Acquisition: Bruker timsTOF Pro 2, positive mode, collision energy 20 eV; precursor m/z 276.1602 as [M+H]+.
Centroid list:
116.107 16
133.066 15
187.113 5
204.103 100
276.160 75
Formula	C16H21NO3
Fragments	204.103 C12H14NO2+; 187.113 C13H15O+; 133.066 C9H9O+; 116.107 C6H14NO+
Groups	amide, benzene ring, morpholine
Smiles	CC1(C)COCCN1C(=O)Cc1ccc2c(c1)CCO2
